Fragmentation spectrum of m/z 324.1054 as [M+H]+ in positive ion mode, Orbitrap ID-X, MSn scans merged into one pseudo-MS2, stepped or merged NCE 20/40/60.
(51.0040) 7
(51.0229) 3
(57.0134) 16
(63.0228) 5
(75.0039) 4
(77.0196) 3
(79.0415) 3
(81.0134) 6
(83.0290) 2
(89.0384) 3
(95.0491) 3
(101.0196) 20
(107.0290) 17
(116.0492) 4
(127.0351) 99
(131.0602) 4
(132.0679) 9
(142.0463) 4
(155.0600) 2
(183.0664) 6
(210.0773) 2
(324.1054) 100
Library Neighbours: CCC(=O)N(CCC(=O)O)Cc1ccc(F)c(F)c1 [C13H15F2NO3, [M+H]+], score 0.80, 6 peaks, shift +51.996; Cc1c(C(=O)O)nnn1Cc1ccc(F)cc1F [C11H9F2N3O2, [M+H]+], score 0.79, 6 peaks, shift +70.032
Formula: C17H11F2N5
Precursor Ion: C17H12F2N5+
Smiles: Fc1cc(F)cc(Cc2nc3nccc(-c4ccccn4)n3n2)c1
